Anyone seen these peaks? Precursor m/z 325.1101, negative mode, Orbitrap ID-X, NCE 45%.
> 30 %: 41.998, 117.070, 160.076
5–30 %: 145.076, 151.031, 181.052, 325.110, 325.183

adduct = [M-H]-
neutral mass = 326.1186
precursor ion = C19H18ClN2O-
formula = C19H19ClN2O
rdbe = 11
groups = amide; benzene ring; aryl chloride
smiles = CCC(=NNC(=O)C1CC1c1ccccc1)c1cccc(Cl)c1
